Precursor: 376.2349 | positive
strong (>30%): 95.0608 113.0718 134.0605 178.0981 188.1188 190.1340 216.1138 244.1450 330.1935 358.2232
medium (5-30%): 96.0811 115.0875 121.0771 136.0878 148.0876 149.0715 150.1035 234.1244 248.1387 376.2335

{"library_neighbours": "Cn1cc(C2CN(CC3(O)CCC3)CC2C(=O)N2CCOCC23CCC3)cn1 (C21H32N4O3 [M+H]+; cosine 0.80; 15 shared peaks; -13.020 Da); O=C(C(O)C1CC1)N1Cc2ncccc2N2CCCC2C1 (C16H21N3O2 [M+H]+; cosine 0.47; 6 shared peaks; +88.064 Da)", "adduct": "[M+H]+", "formula": "C19H29N5O3", "groups": "amide, lactam, alcohol, tertiary amine, piperazine, pyrrolidine, pyrazole", "smiles": "c1nn(C)cc1C1CN(CC2(O)CCC2)CC1C(=O)N1CCN(C)C(=O)C1", "instrument": "Bruker timsTOF Pro 2", "collision_energy": "40 eV", "ccs": "193.7"}
